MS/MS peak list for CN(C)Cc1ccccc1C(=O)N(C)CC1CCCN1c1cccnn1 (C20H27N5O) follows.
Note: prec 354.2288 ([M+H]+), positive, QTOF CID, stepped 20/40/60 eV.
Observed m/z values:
low [<5%]: 354.230
mid [5-30%]: 91.055,119.049
high [>30%]: 162.092
